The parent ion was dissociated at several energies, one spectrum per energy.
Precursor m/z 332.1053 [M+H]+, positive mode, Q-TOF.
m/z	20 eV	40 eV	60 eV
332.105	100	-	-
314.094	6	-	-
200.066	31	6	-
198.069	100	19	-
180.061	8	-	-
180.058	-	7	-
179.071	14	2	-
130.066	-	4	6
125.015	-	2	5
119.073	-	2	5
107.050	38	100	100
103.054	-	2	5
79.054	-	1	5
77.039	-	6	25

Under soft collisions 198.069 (C10H13ClNO+) leads; under hard collisions 107.050 (C7H7O+) leads.
Q: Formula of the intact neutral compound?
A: C18H18ClNO3
Q: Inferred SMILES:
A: O=C(Cc1ccc(O)cc1)N1CCOC(c2cccc(Cl)c2)C1
